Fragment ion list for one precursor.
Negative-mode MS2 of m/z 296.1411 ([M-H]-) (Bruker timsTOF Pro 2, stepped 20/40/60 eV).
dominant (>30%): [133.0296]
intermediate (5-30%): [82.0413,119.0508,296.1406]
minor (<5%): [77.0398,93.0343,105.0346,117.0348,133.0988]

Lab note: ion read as [M-H]-, so M = 296.1411 + 1.0073 = 297.1484 Da.
Formula: C17H19N3O2, +2.2 ppm, RDBE 10 (one of 21 candidates at 10 ppm).
Product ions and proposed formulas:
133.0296 C8H5O2-, loss of C9H13N3
119.0508 C8H7O-, loss of C9H11N3O
82.0413 C3H4N3-, loss of C14H14O2
77.0398 C6H5-, loss of C11H13N3O2
Bond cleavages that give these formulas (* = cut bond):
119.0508 *C1COc2ccccc21
82.0413 *Nc1ccnn1*
77.0398 *c1ccccc1*
Result: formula C17H19N3O2, SMILES CC(C1CC1)n1nccc1NC(=O)C1COc2ccccc21
